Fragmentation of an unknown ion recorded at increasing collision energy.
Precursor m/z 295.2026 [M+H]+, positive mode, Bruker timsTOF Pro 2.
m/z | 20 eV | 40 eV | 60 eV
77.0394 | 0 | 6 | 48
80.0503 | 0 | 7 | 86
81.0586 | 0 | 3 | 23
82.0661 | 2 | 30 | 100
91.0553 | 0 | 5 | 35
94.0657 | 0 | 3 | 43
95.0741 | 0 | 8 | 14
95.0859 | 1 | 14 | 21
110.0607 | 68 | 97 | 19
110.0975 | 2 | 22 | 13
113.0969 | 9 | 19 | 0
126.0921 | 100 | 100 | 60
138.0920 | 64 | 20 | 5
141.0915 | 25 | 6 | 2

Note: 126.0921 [C7H12NO+] is the top peak at low CE, replaced by 82.0661 [C5H8N+] once the energy is high.
fragments	141.0915 C8H13O2+; 138.0920 C8H12NO+; 126.0921 C7H12NO+; 113.0969 C7H13O+; 110.0975 C7H12N+; 110.0607 C6H8NO+; 95.0859 C7H11+; 95.0741 C6H9N+
formula	C16H26N2O3
smiles	CCc1noc(CC)c1CNC(=O)C1CCCOC1CC
